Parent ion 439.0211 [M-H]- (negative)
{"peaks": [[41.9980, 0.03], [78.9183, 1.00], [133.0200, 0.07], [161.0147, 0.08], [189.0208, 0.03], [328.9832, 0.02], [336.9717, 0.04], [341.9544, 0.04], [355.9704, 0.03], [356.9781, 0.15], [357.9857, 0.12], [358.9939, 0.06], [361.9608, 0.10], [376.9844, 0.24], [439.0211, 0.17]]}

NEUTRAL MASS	440.0296
FORMULA	C17H15BrF2N4O3
PRECURSOR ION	C17H14BrF2N4O3-
FRAGMENTS	376.9844 C15H8BrF2N4O-, 358.9939 C15H9BrFN4O-, 356.9781 C15H7BrFN4O-, 336.9717 C15H6BrN4O-, 78.9183 Br-
DIAGNOSTIC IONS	78.9183 = bromide, 41.9980 = cyanate
CLASS	Benzenoids > Benzene and substituted derivatives > Benzoic acids and derivatives
SMILES	Cn1cnc2c(F)c(Nc3ccc(Br)cc3F)c(C(=O)NOCCO)cc21
NAME	Binimetinib
INSTRUMENT	Orbitrap ID-X
COLLISION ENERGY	NCE 20/30/60 merged
